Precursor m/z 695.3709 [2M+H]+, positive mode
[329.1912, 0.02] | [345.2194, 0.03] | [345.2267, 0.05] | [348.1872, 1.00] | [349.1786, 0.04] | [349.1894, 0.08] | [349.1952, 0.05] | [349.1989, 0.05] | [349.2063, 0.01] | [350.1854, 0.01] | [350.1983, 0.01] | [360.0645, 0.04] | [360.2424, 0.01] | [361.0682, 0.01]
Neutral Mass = 347.1809
Formula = C19H23F2N3O
Instrument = Bruker timsTOF Pro 2
Collision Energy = 20 eV
Ccs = 274.9
